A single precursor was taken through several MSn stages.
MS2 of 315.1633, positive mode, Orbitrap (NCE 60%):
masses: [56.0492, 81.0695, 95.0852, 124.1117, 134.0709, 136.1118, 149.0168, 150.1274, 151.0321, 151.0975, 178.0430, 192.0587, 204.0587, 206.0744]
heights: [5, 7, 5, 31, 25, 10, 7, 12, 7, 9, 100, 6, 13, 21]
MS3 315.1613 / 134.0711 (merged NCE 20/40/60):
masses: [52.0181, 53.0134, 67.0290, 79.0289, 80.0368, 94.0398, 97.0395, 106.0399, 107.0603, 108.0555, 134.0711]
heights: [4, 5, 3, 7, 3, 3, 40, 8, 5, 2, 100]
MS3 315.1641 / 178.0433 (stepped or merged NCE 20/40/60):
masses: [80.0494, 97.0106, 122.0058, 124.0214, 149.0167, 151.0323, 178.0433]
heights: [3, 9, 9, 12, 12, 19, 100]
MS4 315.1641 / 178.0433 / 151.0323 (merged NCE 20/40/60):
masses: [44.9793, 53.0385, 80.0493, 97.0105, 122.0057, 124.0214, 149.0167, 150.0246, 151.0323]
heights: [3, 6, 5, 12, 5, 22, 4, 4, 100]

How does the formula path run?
C17H23N4S+, minus C9H15N gives C8H8N3S+, minus CHN gives C7H7N2S+
ADDUCT: [M+H]+
FORMULA: C17H22N4S
NAME: 1-{7-methylthieno[3,2-d]pyrimidin-4-yl}-3-{octahydrocyclopenta[c]pyrrol-2-yl}azetidine
SMILES: Cc1csc2c(N3CC(N4CC5CCCC5C4)C3)ncnc12
